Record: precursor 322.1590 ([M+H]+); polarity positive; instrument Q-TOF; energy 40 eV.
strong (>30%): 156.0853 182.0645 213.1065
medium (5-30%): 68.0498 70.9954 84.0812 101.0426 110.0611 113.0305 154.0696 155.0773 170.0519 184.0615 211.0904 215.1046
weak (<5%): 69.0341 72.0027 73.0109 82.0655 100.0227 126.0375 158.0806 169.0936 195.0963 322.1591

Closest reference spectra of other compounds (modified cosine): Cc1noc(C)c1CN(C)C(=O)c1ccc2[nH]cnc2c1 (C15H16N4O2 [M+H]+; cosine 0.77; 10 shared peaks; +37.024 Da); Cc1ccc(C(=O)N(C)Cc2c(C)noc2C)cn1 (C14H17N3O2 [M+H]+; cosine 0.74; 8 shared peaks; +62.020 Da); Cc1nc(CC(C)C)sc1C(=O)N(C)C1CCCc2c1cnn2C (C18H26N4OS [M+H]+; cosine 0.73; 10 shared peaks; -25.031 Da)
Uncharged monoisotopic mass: 321.1511
Formulas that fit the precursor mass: C24H19N (-0.1 ppm), C16H23N3O2S (+1.9 ppm), C9H23F3N5O2P (-7.5 ppm); 32 CHNOPSFCl formulas within 10 ppm
Give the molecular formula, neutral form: C16H23N3O2S
Functional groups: amide; thiazole
Which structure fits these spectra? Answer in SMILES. CCCCc1nc(C)c(C(=O)N(C)Cc2c(C)noc2C)s1
